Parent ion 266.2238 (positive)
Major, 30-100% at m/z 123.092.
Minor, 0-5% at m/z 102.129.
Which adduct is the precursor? [M+H]+
Possible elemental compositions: C12H28FN3O2 (-0.1 ppm), C15H27N3O (+4.2 ppm)
What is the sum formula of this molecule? C15H27N3O
Identify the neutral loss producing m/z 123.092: C8H17NO
Predicted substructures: amide; pyrazole
Elucidated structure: C(C)CN(CCC)C(=O)CCc1c(C)nn(C)c1C
Instrument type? Bruker timsTOF Pro 2
CE: 40 eV
